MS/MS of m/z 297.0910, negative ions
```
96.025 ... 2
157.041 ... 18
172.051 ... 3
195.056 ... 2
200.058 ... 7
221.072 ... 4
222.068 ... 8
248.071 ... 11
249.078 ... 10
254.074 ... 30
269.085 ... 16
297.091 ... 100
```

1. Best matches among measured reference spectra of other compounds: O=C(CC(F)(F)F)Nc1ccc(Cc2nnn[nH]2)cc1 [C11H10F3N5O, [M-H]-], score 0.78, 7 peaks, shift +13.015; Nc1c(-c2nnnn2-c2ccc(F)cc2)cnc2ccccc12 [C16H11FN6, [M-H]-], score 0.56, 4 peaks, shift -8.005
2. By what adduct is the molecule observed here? [M-H]-
3. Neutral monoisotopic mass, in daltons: 298.0978
4. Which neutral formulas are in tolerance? C14H11FN6O (+1.5 ppm), C13H16ClFN4O (-4.7 ppm), C8H13F3N6O3 (-6.2 ppm); 44 CHNOPSFCl formulas within 10 ppm
5. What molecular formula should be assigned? C14H11FN6O
6. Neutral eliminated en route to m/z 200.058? C5H4FN
7. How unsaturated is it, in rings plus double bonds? 12
8. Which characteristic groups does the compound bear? amide; benzene ring; pyridine; aryl fluoride
9. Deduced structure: C(c1ccc(NC(=O)c2ccncc2F)cc1)c1nnn[nH]1
10. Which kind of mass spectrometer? Bruker timsTOF Pro 2
11. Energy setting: 20 eV
12. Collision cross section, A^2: 178.8
